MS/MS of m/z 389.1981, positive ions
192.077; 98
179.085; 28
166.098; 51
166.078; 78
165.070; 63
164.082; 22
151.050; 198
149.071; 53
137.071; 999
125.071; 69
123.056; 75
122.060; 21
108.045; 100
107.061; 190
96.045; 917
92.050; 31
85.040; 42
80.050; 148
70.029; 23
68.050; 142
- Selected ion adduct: [M+H]+
- exact_mass_neutral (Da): 388.1899
- Neutral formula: C23H24N4O2
- The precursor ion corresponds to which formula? C23H25N4O2+
- Write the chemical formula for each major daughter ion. 137.071 C7H9N2O+; 108.045 C6H6NO+; 107.061 C6H7N2+; 96.045 C5H6NO+; 68.050 C4H6N+
- What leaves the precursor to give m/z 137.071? C16H16N2O
- Propose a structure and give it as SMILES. C1c2c(ncnc2OC)CCN1C(=O)NCCc1ccc(-c2ccccc2)cc1
- Which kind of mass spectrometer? Bruker timsTOF Pro 2
- CE: 60 eV
- CCS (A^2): 183.9
